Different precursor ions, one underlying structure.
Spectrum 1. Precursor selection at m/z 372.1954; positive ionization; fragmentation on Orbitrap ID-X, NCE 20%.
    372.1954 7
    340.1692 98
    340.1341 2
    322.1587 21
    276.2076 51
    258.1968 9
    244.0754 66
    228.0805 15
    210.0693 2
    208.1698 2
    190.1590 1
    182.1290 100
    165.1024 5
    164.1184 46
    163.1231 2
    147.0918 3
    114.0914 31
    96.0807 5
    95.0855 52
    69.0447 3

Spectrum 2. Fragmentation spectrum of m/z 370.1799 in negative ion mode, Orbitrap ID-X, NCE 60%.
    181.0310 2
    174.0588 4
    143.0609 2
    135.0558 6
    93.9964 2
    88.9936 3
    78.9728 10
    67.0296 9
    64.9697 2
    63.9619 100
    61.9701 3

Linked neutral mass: 371.1881 from 372.1954 as [M+H]+, 371.1872 from 370.1799 as [M-H]-
Question: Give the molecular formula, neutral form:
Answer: C17H29N3O4S
Question: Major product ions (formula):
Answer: from the [M-H]- precursor, 174.0588 C7H12NO2S-, 135.0558 C7H7N2O-, 78.9728 HNO2S-, 67.0296 C3H3N2-, 63.9619 O2S-
Question: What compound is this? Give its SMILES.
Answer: COC1(CS(=O)(=O)NC2CC(Cn3cccn3)CC2O)CCCCC1
